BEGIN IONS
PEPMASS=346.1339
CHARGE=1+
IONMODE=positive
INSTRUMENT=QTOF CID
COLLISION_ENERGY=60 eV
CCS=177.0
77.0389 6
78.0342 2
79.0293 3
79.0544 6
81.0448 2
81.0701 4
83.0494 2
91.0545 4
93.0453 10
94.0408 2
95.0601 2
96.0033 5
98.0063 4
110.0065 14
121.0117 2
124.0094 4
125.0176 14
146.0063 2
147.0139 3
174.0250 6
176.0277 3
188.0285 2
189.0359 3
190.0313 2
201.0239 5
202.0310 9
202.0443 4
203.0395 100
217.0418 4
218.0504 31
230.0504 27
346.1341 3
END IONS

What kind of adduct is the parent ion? [M+H]+. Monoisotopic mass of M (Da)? 345.1259. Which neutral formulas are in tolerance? C12H22ClF2N3O4 (-0.2 ppm), C16H19N5O2S (+2.0 ppm), C13H25F2NO3S2 (+6.5 ppm), C15H24Cl2F3N (+8.2 ppm); 67 CHNOPSFCl formulas within 10 ppm. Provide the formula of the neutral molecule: C16H19N5O2S. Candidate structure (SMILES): OCCC1(CNc2ccc3nnc(-c4ccsc4)n3n2)CCOC1.
